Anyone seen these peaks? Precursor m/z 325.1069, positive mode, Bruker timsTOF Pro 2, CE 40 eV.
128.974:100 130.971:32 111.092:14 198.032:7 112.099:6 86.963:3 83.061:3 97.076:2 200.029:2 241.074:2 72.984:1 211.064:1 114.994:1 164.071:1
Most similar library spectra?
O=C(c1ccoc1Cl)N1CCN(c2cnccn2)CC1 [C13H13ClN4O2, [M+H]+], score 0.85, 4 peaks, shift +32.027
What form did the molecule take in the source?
[M+H]+
Suggest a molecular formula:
C14H17ClN4O3
Precursor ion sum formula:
C14H18ClN4O3+
Please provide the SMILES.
Cc1nc(CN(C)C2CCN(C(=O)c3ccoc3Cl)C2)no1
